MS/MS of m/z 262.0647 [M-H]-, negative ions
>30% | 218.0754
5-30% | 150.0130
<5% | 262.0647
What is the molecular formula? C12H13N3O2S. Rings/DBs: 8. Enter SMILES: O=C(O)C1CCCN(c2ncnc3sccc23)C1. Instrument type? Orbitrap ID-X. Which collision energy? 30% (normalized).
